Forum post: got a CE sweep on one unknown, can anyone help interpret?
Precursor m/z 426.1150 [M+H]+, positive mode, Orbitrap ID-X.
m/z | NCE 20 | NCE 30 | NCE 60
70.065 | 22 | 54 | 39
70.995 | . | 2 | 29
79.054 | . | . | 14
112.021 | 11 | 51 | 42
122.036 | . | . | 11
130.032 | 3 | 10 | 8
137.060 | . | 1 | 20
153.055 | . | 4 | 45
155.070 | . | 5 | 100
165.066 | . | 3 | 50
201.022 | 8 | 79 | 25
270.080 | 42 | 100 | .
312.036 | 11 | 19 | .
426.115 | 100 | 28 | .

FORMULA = C18H23N3O5S2
SMILES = COc1ccc(S(=O)(=O)N2CCCC2C(=O)NCc2csc(C)n2)cc1OC
NAME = 1-[(3,4-DIMETHOXYPHENYL)SULFONYL]-N-[(2-METHYL-1,3-THIAZOL-4-YL)METHYL]PROLINAMIDE
